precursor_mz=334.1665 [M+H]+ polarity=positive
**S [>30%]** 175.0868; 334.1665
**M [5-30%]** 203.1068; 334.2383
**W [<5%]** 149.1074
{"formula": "C19H19N5O", "smiles": "O=C(Nc1cccc(-c2ccn[nH]2)c1)c1ccc(N2CCCC2)nc1", "instrument": "Orbitrap ID-X", "collision_energy": "20% (normalized)"}
